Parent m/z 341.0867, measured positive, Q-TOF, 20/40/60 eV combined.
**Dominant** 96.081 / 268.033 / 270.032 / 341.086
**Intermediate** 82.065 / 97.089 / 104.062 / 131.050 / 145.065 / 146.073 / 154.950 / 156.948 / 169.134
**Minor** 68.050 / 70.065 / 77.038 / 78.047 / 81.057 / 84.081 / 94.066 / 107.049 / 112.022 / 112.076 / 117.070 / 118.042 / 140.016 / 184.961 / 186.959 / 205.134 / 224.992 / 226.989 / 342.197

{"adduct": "[M+H]+", "formula": "C15H21BrN2O2", "smiles": "CN(C)C(=O)CN1CCC(Oc2cccc(Br)c2)CC1"}
